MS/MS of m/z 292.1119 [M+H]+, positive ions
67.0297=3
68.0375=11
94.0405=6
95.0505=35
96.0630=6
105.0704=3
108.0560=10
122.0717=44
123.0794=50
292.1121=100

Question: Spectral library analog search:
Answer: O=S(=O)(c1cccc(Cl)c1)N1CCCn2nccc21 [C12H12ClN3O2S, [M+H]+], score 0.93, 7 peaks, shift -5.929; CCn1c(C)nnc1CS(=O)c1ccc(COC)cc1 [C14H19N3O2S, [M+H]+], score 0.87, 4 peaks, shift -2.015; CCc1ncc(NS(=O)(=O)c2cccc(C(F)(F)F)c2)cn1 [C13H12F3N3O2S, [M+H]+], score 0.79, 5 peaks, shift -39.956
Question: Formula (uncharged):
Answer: C14H17N3O2S
Question: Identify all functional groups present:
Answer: sulfonamide; benzene ring; pyrazole
Question: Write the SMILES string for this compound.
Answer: Cc1ccc(S(=O)(=O)N2CCCn3nccc32)c(C)c1
Question: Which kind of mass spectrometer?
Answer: Bruker timsTOF Pro 2
Question: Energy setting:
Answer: stepped 20/40/60 eV
Question: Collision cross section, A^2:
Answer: 165.4
